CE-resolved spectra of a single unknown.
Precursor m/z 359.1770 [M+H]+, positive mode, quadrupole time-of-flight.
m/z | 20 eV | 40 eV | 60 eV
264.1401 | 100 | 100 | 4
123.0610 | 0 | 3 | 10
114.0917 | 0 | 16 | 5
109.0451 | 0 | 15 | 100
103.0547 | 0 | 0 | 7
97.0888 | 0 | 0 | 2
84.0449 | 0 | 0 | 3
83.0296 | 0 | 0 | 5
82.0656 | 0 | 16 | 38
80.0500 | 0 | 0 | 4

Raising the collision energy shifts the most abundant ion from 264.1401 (C15H19FNO2+) to 109.0451 (C7H6F+).
FRAGMENTS: 264.1401 C15H19FNO2+, 114.0917 C6H12NO+, 109.0451 C7H6F+, 82.0656 C5H8N+
FORMULA: C20H23FN2O3
NAME: 3-(4-fluorophenyl)-1-[(2S,4R)-4-methoxy-2-[(pyridin-3-yloxy)methyl]pyrrolidin-1-yl]propan-1-one
SMILES: COC1CC(COc2cccnc2)N(C(=O)CCc2ccc(F)cc2)C1
